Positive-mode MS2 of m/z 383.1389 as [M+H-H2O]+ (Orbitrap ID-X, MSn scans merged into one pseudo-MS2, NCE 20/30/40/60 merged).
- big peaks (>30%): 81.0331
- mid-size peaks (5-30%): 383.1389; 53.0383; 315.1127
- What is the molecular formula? C24H20N2O4
- SMILES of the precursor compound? O=C(COc1ccc2ccccc2c1)Nc1ccccc1C(=O)NCc1ccco1
